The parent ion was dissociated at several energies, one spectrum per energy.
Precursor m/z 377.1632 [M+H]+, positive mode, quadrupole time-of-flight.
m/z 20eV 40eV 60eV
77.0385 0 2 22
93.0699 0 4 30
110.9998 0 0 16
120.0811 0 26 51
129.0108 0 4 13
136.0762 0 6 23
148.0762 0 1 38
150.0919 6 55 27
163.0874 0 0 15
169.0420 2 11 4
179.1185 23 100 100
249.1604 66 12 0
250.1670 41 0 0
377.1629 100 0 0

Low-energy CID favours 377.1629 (C20H26ClN2O3+), whereas high-energy CID favours 179.1185 (C10H15N2O+).
FRAGMENTS: 250.1670 C14H22N2O2+, 249.1604 C14H21N2O2+, 179.1185 C10H15N2O+, 169.0420 C9H10ClO+, 163.0874 C9H11N2O+, 150.0919 C9H12NO+, 148.0762 C9H10NO+, 136.0762 C8H10NO+
FORMULA: C20H25ClN2O3
SMILES: COc1c(C)cnc(CN(C)C(=O)C(C)(C)Oc2ccc(Cl)cc2)c1C
